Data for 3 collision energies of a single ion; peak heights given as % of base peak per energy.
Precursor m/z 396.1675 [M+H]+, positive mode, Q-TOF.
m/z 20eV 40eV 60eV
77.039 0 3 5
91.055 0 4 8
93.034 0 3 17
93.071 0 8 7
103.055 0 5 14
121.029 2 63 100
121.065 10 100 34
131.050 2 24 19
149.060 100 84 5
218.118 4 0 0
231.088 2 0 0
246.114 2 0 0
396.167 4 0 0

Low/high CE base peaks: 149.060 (C9H9O2+) / 121.029 (C7H5O2+).
Q: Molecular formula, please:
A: C20H21N5O4
Q: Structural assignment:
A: CCOc1ccccc1C(=O)N1CCCC1c1nc(-c2cc(C(N)=O)c[nH]2)no1
